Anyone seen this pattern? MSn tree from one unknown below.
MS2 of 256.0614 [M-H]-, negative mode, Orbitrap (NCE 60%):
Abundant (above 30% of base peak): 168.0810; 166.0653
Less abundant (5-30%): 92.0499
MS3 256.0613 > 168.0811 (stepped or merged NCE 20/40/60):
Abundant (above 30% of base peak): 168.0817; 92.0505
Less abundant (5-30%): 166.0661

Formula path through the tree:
C14H10NO4- -(C2O4)-> C12H10N-
formula: C14H11NO4
smiles: O=C(O)c1ccc(Nc2ccc(C(=O)O)cc2)cc1
name: 4,4'-Iminodibenzoic acid
